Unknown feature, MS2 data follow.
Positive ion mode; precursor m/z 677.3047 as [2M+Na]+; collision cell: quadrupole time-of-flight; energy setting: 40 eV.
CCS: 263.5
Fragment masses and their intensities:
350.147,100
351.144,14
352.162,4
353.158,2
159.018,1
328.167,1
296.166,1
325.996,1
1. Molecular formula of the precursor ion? C36H42N6NaO6+
2. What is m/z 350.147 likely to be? C18H21N3NaO3+
3. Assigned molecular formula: C18H21N3O3
4. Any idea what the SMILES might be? c1(=O)ncccn1CC(=O)N1CCCC1c1ccc(OCC)cc1
